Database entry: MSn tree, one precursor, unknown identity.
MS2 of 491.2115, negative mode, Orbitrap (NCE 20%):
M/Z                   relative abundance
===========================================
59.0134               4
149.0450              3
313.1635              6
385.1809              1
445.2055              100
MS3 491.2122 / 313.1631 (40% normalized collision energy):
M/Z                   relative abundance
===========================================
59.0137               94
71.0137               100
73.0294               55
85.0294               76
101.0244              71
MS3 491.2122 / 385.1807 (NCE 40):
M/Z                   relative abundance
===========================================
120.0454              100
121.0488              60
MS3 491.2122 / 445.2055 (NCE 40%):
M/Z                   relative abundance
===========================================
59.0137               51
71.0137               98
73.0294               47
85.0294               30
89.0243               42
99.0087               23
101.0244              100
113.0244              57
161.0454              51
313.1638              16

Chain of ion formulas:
C22H35O12-, minus CH2O2 gives C21H33O10-
Adduct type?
[M+HCOO]-
Neutral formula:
C21H34O10
Enter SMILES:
C1C2CC=C(COC3OC(COC4OCC(O)(CO)C4O)C(O)C(O)C3O)C1C2(C)C
